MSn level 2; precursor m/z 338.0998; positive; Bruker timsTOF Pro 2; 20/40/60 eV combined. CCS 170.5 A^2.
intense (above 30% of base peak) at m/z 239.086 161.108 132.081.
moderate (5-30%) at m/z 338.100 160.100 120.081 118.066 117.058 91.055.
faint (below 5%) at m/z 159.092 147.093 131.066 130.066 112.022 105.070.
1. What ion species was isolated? [M+H]+
2. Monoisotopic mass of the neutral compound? 337.0919
3. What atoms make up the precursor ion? C15H20N3O2S2+
4. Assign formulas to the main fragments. 239.086 C11H15N2O2S+, 161.108 C10H13N2+, 132.081 C9H10N+, 120.081 C8H10N+, 118.066 C8H8N+
5. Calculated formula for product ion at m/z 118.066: C8H8N+
6. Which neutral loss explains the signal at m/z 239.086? C4H5NS
7. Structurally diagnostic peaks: 91.055 = benzyl/tropylium
8. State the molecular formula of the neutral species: C15H19N3O2S2
9. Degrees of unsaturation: 8
10. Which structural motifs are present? tertiary amine, aniline nitrogen, sulfonamide, benzene ring
11. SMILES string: CS(=O)(=O)N1CCN(CCc2ccns2)Cc2ccccc21
